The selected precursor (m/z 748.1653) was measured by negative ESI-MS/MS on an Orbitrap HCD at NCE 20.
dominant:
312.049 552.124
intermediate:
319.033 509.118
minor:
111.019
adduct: [M+HCOO]-
formula: C25H34N7O13PS
precursor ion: C26H35N7O15PS-
fragments: 552.124 C20H23N7O10P-, 111.019 C4H3N2O2-
smiles: COC1C(OP(=O)(OCC2OC(n3cnc4c(N)ncnc43)CC2O)SCOC(=O)OC(C)C)C(CO)OC1n1ccc(=O)[nH]c1=O
name: Inarigivir soproxil
